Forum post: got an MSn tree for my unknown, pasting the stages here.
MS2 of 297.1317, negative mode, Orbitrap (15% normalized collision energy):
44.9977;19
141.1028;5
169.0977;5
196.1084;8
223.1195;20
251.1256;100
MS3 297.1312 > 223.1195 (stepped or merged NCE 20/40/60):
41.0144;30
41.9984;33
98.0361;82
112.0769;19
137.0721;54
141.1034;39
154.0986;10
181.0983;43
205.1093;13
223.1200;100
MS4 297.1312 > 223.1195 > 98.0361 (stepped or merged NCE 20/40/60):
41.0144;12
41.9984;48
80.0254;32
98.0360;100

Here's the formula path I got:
C11H17N6O4- -(CH2N2O2)-> C10H15N4O2-
What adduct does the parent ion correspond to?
[M+HCOO]-
What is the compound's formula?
C10H16N6O2
Annotation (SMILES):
CC(C)C1C(=O)NCCN1C(=O)Cn1cnnn1
Library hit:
3-(propan-2-yl)-4-[2-(1H-1,2,3,4-tetrazol-1-yl)acetyl]piperazin-2-one
